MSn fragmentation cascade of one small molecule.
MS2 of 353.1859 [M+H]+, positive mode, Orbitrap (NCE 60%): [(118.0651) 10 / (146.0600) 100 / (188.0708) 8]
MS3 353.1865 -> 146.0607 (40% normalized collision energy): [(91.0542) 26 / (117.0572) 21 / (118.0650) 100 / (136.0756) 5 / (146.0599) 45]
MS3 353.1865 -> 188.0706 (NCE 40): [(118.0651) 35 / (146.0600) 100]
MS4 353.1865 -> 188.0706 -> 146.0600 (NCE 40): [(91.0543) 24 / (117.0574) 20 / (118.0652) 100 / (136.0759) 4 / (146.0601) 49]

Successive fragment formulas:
C21H25N2O3+ -(C12H17NO2)-> C9H8NO+
C21H25N2O3+ -(C10H15NO)-> C11H10NO2+ -(C2H2O)-> C9H8NO+
- Which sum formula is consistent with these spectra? C21H24N2O3
- Suggested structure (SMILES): CC(=O)N1CCc2cc(C(=O)NCC(O)c3cc(C)cc(C)c3)ccc21
